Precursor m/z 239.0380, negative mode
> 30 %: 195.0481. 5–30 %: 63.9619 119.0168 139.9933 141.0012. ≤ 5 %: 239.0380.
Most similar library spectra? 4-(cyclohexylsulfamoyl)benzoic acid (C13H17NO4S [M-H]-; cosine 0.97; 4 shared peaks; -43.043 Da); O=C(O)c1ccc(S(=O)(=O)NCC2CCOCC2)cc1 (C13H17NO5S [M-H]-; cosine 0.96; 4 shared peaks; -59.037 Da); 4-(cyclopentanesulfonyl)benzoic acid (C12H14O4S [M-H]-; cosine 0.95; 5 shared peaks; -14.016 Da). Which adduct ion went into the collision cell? [M-H]-. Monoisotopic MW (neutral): 240.0456. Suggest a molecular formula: C11H12O4S. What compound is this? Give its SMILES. O=C(O)c1ccc(S(=O)(=O)C2CCC2)cc1. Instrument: Orbitrap ID-X. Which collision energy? NCE 30.
